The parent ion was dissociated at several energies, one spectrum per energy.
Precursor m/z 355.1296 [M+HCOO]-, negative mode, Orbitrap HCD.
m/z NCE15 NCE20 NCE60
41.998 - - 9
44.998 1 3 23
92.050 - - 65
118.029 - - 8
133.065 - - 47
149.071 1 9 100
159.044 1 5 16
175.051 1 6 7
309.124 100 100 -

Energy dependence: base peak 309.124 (C18H17N2O3-) at low CE -> 149.071 (C8H9N2O-) at high CE.
FRAGMENTS	309.124 C18H17N2O3-; 159.044 C10H7O2-; 149.071 C8H9N2O-; 133.065 C9H9O-; 92.050 C6H6N-
FORMULA	C18H18N2O3
SMILES	CNC(=O)c1cccc(NC(=O)C2CCOc3ccccc32)c1
